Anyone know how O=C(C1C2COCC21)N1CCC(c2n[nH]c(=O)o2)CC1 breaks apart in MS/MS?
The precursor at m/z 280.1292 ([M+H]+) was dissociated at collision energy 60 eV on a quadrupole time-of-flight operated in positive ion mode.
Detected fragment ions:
67.042; 22 "C4H5N+" | 82.067; 32 "C5H8N+" | 83.049; 100 "C5H7O+" | 84.082; 55 "C5H10N+" | 94.066; 67 "C6H8N+" | 96.081; 15 "C6H10N+" | 97.066; 10 "C6H9O+" | 112.077; 49 "C6H10NO+" | 117.059; 11 "C8H7N+" | 125.072; 14 "C6H9N2O+" | 132.081; 13 "C9H10N+" | 170.092; 14 "C7H12N3O2+"
